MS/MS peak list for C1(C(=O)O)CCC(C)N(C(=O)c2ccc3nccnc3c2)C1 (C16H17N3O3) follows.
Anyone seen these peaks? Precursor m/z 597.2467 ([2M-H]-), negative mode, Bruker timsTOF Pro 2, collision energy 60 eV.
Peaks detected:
```
129.046	48
199.075	33
254.130	100
298.120	7
```
